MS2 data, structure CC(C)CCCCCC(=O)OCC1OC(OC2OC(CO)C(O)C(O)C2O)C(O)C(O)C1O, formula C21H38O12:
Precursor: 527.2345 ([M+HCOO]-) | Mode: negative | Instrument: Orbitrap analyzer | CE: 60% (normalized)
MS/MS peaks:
171.1393 (4, C10H19O2-), 157.1234 (100, C9H17O2-), 113.0244 (5, C5H5O3-), 101.0242 (35, C4H5O3-), 89.0242 (8, C3H5O3-), 87.0085 (38, C3H3O3-), 85.0293 (6, C4H5O2-), 73.0292 (9, C3H5O2-), 71.0135 (11, C3H3O2-), 59.0135 (20, C2H3O2-), 44.9979 (5, CHO2-)
